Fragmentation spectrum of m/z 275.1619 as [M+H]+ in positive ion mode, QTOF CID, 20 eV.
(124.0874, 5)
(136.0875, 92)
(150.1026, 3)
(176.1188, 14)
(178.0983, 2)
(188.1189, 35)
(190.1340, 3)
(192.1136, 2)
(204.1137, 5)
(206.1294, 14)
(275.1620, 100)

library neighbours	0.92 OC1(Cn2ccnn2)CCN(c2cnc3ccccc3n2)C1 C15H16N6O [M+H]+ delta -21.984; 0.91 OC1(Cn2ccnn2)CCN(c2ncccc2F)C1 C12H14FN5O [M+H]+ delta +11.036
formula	C13H18N6O
fragments	206.1294 C11H16N3O+; 188.1189 C11H14N3+; 176.1188 C10H14N3+; 136.0875 C7H10N3+; 124.0874 C6H10N3+
smiles	Cc1cnc(N2CCC(O)(Cn3ccnn3)C2)nc1C
name	1-(4,5-dimethylpyrimidin-2-yl)-3-[(1H-1,2,3-triazol-1-yl)methyl]pyrrolidin-3-ol
